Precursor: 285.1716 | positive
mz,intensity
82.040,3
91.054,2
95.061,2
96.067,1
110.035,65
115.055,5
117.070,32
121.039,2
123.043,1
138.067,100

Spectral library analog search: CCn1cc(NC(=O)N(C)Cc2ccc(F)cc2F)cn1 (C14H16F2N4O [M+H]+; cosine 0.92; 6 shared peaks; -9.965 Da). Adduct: [M+H]+. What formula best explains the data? C16H20N4O. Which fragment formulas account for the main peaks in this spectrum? 138.067 C6H8N3O+; 117.070 C9H9+; 115.055 C9H7+; 110.035 C4H4N3O+. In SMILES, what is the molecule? CCn1cc(NC(=O)N(C)C2Cc3ccccc3C2)cn1. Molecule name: 1-(2,3-dihydro-1H-inden-2-yl)-3-(1-ethyl-1H-pyrazol-4-yl)-1-methylurea. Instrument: Bruker timsTOF Pro 2. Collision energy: 40 eV. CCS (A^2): 169.3.
